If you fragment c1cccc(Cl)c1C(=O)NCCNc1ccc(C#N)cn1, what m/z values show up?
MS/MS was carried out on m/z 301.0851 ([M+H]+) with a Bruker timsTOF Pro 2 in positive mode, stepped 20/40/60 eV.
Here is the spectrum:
Strong	111.000 [C6H4Cl+] 138.995 [C7H4ClO+] 182.037 [C9H9ClNO+]
Medium	75.023 [C6H3+] 146.072 [C8H8N3+] 283.075 [C15H12ClN4+] 301.085 [C15H14ClN4O+]
Weak	247.098 [C15H11N4+]
Collision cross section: 172.3
